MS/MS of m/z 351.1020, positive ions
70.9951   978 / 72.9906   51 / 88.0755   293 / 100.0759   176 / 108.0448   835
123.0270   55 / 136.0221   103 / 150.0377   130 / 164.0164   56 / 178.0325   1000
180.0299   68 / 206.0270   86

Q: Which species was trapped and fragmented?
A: [M+H]+
Q: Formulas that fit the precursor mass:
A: C16H18N2O5S (+3.1 ppm), C8H23ClN6O3S2 (-4.1 ppm), C14H15ClF4N4 (+7.4 ppm), C10H23O11P (-8.8 ppm); 113 CHNOPSFCl formulas within 10 ppm
Q: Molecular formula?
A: C16H18N2O5S
Q: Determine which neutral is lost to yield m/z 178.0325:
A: C7H11NO4
Q: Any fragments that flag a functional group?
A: 100.0759 = methylene-morpholinium
Q: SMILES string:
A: Cc1ccc(-c2nc(CC(=O)OCC(=O)N3CCOCC3)cs2)o1
Q: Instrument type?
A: Bruker timsTOF Pro 2
Q: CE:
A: 60 eV
Q: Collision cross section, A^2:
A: 178.7
